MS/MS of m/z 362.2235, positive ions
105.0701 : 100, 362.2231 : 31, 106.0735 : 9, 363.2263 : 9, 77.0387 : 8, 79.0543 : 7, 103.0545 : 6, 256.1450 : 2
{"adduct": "[M+H]+", "formula": "C23H27N3O", "precursor_ion": "C23H28N3O+", "groups": "amide, tertiary amine, nitrile, benzene ring", "smiles": "c1(C)ccccc1CN1CCCN(C(=O)CCc2ccc(C#N)cc2)CC1", "instrument": "Bruker timsTOF Pro 2", "collision_energy": "stepped 20/40/60 eV", "ccs": "184.2"}
